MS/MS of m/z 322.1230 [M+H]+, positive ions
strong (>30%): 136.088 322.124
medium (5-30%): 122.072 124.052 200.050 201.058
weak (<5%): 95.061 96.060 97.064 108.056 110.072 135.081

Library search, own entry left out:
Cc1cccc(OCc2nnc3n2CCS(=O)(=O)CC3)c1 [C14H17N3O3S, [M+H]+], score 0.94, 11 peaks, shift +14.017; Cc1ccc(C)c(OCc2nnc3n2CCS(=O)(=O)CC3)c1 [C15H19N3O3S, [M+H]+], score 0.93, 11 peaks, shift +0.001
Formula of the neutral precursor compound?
C15H19N3O3S
Proposed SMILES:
Cc1ccc(OCc2nnc3n2CCS(=O)(=O)CC3)cc1C
Instrument:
Bruker timsTOF Pro 2
CE:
20/40/60 eV combined
